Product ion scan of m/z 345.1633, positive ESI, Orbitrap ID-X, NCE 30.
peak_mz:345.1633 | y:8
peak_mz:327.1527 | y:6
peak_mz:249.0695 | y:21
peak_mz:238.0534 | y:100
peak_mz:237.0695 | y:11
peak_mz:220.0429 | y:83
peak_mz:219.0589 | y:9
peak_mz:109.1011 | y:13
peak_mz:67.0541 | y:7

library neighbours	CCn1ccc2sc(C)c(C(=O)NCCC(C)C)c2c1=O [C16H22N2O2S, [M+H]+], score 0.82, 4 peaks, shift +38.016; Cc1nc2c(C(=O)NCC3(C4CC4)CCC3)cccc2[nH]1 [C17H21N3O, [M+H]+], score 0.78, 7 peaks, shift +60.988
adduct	[M+H]+
formula	C19H24N2O2S
fragments	249.0695 C12H13N2O2S+, 220.0429 C11H10NO2S+, 109.1011 C8H13+
smiles	CCn1ccc2sc(C)c(C(=O)NCCC3=CCCCC3)c2c1=O
name	N-[2-(CYCLOHEX-1-EN-1-YL)ETHYL]-5-ETHYL-2-METHYL-4-OXO-4H,5H-THIENO[3,2-C]PYRIDINE-3-CARBOXAMIDE
